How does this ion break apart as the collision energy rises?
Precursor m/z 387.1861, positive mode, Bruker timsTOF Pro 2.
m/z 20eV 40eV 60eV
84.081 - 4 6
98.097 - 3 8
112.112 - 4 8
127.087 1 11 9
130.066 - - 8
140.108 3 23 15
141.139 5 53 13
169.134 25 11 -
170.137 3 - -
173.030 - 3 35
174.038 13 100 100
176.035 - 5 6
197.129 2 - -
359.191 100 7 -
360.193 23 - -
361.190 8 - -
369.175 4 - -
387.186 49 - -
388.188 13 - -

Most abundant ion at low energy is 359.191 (C19H27N4OS+); at high energy it is 174.038 (C10H8NS+).
Q: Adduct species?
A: [M+H]+
Q: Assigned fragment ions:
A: 359.191 C19H27N4OS+, 174.038 C10H8NS+, 173.030 C10H7NS+, 169.134 C9H17N2O+, 141.139 C8H17N2+, 140.108 C8H14NO+, 127.087 C6H11N2O+
Q: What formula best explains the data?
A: C20H26N4O2S
Q: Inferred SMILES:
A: CCCC1(C)C(=O)NCCN1CC(=O)NC(c1ccccc1)c1nccs1
